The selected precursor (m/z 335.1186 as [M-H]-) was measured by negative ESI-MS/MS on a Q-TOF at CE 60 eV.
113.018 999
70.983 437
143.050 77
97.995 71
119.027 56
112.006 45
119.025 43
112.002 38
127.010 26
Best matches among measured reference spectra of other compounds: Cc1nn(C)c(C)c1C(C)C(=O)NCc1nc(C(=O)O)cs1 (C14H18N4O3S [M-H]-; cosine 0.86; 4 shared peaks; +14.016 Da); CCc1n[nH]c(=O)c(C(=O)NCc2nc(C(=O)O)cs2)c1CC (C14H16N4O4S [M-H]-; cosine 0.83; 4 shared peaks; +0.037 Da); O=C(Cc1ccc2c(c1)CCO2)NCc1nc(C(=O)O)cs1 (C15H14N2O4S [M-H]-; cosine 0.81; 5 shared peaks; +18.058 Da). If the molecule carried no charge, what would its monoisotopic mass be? 336.1256. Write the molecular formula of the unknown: C15H20N4O3S. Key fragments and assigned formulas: 113.018 C4H5N2S-. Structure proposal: Cc1nn(C)c(C)c1CC(C)C(=O)NCc1nc(C(=O)O)cs1.
